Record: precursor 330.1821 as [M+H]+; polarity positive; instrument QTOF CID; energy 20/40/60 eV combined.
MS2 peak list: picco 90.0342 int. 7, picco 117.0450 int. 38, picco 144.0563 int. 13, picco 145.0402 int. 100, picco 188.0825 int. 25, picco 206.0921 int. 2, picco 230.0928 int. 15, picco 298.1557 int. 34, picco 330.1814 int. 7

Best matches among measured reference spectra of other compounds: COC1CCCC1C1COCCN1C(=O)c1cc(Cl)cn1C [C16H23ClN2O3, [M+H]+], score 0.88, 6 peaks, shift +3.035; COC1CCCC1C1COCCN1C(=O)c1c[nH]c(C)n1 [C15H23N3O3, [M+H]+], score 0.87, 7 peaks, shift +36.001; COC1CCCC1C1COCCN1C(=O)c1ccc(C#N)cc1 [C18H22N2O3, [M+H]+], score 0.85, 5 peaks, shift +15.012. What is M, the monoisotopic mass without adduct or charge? 329.1739. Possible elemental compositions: C11H29ClN5O2P (+0.3 ppm), C15H30ClF2NS (-2.2 ppm), C18H23N3O3 (+2.7 ppm), C13H23F4N3O2 (+6.6 ppm), C11H28FN5OS2 (+8.8 ppm); 35 CHNOPSFCl formulas within 10 ppm. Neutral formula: C18H23N3O3. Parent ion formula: C18H24N3O3+. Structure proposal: COC1CCCC1C1COCCN1C(=O)c1cccc2[nH]cnc12. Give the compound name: 4-[3-(2-methoxycyclopentyl)morpholine-4-carbonyl]-1H-1,3-benzodiazole.
